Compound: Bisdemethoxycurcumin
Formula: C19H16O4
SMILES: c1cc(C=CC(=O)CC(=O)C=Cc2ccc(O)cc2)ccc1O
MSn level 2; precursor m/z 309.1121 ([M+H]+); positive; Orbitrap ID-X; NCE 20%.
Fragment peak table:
strong (>30%): 147.0442 225.0915
medium (5-30%): 309.1128
weak (<5%): 107.0493 121.0286 121.0650 131.0493 189.0549
